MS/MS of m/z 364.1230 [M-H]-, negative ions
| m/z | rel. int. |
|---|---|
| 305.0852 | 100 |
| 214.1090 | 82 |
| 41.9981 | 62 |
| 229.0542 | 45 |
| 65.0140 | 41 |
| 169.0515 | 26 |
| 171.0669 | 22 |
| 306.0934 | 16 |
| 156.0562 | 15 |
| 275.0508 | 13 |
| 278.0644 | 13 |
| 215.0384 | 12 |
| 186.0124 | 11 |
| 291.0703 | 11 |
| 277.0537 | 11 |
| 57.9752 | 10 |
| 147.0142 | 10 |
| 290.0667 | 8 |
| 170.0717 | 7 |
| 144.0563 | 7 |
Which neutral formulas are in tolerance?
C10H25ClFN5O4S (+0.8 ppm), C19H19N5OS (-2.1 ppm), C19H25ClNO2P (-2.4 ppm), C10H18F2N9O2P (+3.7 ppm); 39 CHNOPSFCl formulas within 5 ppm
Neutral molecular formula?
C19H19N5OS
Functional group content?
amide; nitrile; thioether; benzene ring; pyridine
Report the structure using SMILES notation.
CCc1c(C#N)c(SC(C(N)=O)c2ccccc2)nc(N(C)C)c1C#N
Instrument:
Orbitrap ID-X
Energy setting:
60% (normalized)
